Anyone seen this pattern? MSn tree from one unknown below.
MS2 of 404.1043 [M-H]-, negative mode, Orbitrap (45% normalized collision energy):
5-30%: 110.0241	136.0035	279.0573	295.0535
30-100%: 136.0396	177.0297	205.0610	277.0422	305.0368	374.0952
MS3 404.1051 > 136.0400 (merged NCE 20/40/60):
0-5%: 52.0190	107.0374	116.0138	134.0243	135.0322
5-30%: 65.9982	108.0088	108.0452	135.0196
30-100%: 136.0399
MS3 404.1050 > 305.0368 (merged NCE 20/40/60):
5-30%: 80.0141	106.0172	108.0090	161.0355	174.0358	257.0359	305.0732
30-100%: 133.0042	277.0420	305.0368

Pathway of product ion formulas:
C19H16F2N3O5- -(C12H10F2N2O3)-> C7H6NO2-
Question: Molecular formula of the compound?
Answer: C19H17F2N3O5
Question: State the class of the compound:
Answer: Organoheterocyclic compounds > Pyridines and derivatives > Pyridinecarboxylic acids and derivatives
Question: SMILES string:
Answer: CC1COC2Cn3cc(C(=O)NCc4ccc(F)cc4F)c(=O)c(O)c3C(=O)N12
Question: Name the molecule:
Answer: Cabotegravir
